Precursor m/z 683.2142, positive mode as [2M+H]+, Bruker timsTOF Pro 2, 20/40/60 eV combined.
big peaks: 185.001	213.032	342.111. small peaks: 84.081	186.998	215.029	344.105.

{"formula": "C16H20ClNO5", "fragments": "342.111 C16H21ClNO5+; 213.032 C10H10ClO3+; 185.001 C8H6ClO3+", "diagnostic_ions": "84.081 = tetrahydropyridinium (piperidine type)", "smiles": "c1(OCC)c(Cl)cc(C(=O)N2CCCCC2C(=O)O)cc1OC"}
